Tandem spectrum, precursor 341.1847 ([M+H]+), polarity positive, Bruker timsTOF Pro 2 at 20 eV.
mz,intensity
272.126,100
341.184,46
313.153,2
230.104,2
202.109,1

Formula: C16H20N8O
Precursor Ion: C16H21N8O+
Fragments: 272.126 C12H14N7O+
Groups: primary amine, piperidine
Name: 1-[5-(1-{[1,2,4]triazolo[4,3-b]pyridazin-6-yl}piperidin-4-yl)-1,2,4-oxadiazol-3-yl]cyclobutan-1-amine
Smiles: NC1(c2noc(C3CCN(c4ccc5nncn5n4)CC3)n2)CCC1
